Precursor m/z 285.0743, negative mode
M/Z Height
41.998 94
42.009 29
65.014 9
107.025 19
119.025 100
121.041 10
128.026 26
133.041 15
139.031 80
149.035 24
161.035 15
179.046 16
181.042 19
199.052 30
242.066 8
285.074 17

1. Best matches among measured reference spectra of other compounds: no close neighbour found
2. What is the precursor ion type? [M-H]-
3. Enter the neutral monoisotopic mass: 286.0826
4. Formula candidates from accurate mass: C7H13F3N6OS (-2.8 ppm), C6H16Cl2N8O (-2.9 ppm), C9H11FN6O4 (-3.5 ppm), C17H15FOS (-4.2 ppm); 23 CHNOPSFCl formulas within 5 ppm
5. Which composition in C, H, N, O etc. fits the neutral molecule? C9H11FN6O4
6. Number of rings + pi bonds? 7
7. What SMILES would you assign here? [N-]=[N+]=NC1C(CO)OC(n2cc(F)c(N)nc2=O)C1O
8. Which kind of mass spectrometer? Orbitrap ID-X
9. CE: 20% (normalized)
